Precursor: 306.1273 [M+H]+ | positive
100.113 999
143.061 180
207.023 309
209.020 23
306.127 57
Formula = C15H19N3O2S
Name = N-(quinolin-8-yl)azepane-1-sulfonamide
Smiles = O=S(=O)(Nc1cccc2cccnc12)N1CCCCCC1
Instrument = Bruker timsTOF Pro 2
Collision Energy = 20 eV
Ccs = 166.8
